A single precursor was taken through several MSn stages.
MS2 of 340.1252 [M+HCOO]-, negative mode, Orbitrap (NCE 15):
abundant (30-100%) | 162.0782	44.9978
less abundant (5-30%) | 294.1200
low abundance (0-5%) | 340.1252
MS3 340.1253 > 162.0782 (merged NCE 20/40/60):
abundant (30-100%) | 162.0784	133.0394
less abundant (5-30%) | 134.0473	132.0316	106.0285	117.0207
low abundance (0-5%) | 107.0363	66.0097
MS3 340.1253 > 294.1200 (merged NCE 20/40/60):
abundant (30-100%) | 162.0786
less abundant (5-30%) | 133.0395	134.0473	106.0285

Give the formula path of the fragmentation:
C13H18N5O6- -(C6H10O6)-> C7H8N5-
C13H18N5O6- -(CH2O2)-> C12H16N5O4-
Question: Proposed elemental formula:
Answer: C12H17N5O4
Question: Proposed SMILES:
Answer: C(C)Nc1ncnc2c1ncn2C1OC(CO)C(O)C1O
Question: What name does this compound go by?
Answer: n6-ethyladenosine
